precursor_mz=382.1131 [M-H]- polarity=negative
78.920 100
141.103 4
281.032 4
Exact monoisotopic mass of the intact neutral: 383.1208
Which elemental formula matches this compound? C17H26BrN3O2
Exercise: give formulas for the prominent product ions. 281.032 C12H14BrN2O-; 141.103 C7H13N2O-; 78.920 Br-
Peaks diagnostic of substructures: 78.920 = bromide
Molecular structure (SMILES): CCN(CC(=O)NC(C)C)CC(=O)NC(C)c1ccc(Br)cc1
Assigned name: N-[1-(4-bromophenyl)ethyl]-2-[ethyl({[(propan-2-yl)carbamoyl]methyl})amino]acetamide
Which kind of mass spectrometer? Bruker timsTOF Pro 2
Which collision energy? 40 eV
Collision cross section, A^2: 188.3
